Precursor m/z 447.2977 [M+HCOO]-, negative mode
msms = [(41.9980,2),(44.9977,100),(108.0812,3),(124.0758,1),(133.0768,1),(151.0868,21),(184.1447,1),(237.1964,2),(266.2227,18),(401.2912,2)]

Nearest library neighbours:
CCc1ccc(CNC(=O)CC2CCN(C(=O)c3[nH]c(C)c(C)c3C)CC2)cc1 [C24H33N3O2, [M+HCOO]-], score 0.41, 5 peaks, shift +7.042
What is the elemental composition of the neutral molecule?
C23H38N4O2
Annotated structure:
Cc1[nH]c(C(=O)N2CCC(CC(=O)NCCN3CCCCCC3)CC2)c(C)c1C
Instrument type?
Orbitrap ID-X
CE:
60% (normalized)
